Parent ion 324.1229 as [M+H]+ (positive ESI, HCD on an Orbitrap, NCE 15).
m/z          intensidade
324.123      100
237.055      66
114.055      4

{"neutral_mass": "323.1158", "formula": "C19H17NO4", "neutral_losses": "C4H9NO (morpholine) to 237.055", "class": "2-arylbenzofuran flavonoids", "smiles": "O=C(c1c(-c2ccccc2)oc2ccc(O)cc12)N1CCOCC1"}
